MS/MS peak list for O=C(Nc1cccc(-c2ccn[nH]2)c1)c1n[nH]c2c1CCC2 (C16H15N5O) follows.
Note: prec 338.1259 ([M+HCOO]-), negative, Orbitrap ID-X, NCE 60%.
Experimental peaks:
[41.9981 31] CNO-
[52.0188 23] C3H2N-
[105.0453 17] C6H5N2-
[107.0610 42] C6H7N2-
[141.0453 4] C9H5N2-
[158.0717 20] C9H8N3-
[184.0509 100] C10H6N3O-
[249.1140 13]
